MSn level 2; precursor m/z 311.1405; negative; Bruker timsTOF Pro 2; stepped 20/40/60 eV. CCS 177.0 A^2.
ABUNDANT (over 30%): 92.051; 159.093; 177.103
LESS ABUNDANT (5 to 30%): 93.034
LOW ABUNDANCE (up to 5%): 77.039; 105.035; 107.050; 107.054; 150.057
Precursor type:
[M-H]-
Formula:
C18H20N2O3
Top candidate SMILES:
c1cccc(OC(C(=O)NCCCC(N)=O)c2ccccc2)c1
